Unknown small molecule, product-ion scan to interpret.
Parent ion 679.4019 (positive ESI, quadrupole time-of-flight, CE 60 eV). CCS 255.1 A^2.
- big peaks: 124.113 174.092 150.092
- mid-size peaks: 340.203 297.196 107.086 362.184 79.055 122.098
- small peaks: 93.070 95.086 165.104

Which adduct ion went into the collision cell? [2M+H]+
If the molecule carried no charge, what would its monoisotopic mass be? 339.1947
Parent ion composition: C40H51N6O4+
Which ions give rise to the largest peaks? 174.092 C11H12NO+; 150.092 C9H12NO+; 124.113 C8H14N+
Annotate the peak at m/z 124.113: C8H14N+
Which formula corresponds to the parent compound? C20H25N3O2
Degree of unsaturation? 10
Functional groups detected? lactam, urea, benzene ring, pyrrolidine
Output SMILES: O=C(NCc1cccc(N2CCCC2=O)c1)N1CC2CC=CCC2C1
